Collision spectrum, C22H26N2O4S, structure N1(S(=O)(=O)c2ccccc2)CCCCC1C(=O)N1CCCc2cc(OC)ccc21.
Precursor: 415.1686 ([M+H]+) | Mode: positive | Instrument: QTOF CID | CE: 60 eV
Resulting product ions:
strong (>30%): 77.0386
medium (5-30%): 141.0011 224.0744
weak (<5%): 84.0809
